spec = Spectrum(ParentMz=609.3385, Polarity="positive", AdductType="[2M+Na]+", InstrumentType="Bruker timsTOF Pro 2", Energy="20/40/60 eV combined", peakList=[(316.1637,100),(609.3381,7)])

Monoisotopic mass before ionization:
293.1739
Molecular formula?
C15H23N3O3
What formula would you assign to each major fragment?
316.1637 C15H23N3NaO3+
